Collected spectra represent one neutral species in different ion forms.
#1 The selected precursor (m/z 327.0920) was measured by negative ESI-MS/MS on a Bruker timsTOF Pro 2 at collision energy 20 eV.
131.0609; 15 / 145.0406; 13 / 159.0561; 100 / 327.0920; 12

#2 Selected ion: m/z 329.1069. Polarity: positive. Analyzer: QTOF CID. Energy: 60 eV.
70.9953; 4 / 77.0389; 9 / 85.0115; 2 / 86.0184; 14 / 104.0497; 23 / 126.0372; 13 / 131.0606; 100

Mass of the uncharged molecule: 328.0993 from 327.0920 as [M-H]-, 328.0996 from 329.1069 as [M+H]+.
FORMULA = C16H16N4O2S
FRAGMENTS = from the [M-H]- precursor, 159.0561 C9H7N2O-; 145.0406 C8H5N2O-; 131.0609 C8H7N2-
SMILES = Cc1nc(CNC(=O)Cn2c(=O)cnc3ccccc32)sc1C
NAME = N-[(4,5-dimethyl-1,3-thiazol-2-yl)methyl]-2-(2-oxo-1,2-dihydroquinoxalin-1-yl)acetamide
